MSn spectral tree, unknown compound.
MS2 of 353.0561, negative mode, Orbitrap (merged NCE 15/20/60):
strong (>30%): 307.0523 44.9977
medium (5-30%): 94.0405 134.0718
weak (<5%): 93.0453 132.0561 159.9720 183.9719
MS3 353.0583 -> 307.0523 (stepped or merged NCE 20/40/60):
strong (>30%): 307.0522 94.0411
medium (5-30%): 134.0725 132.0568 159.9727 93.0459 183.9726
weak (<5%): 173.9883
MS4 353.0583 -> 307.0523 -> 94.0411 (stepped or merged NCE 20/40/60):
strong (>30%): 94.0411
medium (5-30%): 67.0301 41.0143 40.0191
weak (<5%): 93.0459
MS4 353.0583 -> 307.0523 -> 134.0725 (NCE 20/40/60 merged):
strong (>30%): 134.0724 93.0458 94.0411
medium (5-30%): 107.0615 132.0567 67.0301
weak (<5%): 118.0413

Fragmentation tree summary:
C15H15Cl2N4O2- -(CH2O2)-> C14H13Cl2N4- -(C10H9Cl2N)-> C4H4N3-
C15H15Cl2N4O2- -(CH2O2)-> C14H13Cl2N4- -(C7H5Cl2N)-> C7H8N3-
Adduct: [M+HCOO]-
Formula: C14H14Cl2N4
Smiles: Clc1ccc(N2CCC(Nc3cnccn3)C2)cc1Cl
